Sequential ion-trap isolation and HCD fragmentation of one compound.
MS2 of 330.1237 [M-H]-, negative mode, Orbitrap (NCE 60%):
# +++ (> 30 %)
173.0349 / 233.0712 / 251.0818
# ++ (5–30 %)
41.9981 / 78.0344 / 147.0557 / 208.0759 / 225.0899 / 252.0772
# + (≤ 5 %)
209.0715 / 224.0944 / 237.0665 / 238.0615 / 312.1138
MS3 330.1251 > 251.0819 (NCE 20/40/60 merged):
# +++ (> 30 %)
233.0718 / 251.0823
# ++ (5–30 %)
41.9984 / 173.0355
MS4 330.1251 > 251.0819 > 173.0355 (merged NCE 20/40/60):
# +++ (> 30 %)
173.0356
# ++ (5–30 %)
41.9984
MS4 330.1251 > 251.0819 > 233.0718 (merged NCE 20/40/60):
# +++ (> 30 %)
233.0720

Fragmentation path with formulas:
C20H16N3O2- -(C5H5N)-> C15H11N2O2- -(C6H6)-> C9H5N2O2-
C20H16N3O2- -(C5H5N)-> C15H11N2O2- -(H2O)-> C15H9N2O-
formula	C20H17N3O2
name	N-[4-(benzoylamino)-3-methylphenyl]isonicotinamide
smiles	Cc1cc(NC(=O)c2ccncc2)ccc1NC(=O)c1ccccc1
